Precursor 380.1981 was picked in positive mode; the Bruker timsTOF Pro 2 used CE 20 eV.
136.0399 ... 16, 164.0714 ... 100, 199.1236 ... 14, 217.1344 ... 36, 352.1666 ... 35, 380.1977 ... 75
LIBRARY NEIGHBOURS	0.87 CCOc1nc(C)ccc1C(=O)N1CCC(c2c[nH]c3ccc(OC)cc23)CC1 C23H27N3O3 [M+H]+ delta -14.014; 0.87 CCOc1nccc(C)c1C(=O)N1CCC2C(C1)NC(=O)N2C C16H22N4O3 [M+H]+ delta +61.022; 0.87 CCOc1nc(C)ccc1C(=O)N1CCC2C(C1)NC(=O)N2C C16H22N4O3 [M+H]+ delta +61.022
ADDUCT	[M+H]+
CANDIDATE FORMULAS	C22H25N3O3 (+3.2 ppm), C20H22FN7 (-3.3 ppm), C20H27F2N3S (+3.8 ppm), C18H31ClFNO4 (-4.6 ppm), C19H29ClF3NO (+4.9 ppm); 56 CHNOPSFCl formulas within 10 ppm
FORMULA	C22H25N3O3
NEUTRAL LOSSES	C2H4 (ethylene) to 352.1666
GROUPS	amide, lactam, benzene ring, pyridine, piperidine
SMILES	c1(OCC)nc(C)ccc1C(=O)N1CCC(C2C(=O)Nc3ccccc32)CC1
NAME	3-[1-(2-ethoxy-6-methylpyridine-3-carbonyl)piperidin-4-yl]-2,3-dihydro-1H-indol-2-one
